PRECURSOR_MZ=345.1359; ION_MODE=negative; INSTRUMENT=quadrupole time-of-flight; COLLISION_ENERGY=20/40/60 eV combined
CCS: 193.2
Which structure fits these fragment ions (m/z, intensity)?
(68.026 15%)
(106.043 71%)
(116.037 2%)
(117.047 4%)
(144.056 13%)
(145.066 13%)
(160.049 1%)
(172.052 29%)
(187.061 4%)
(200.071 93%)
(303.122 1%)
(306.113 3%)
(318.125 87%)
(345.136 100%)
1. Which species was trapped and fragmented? [M-H]-
2. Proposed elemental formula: C20H18N4O2
3. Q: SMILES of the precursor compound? c1ncnn1-c1cccc(C(=O)NCCc2ccc(OCC#C)cc2)c1
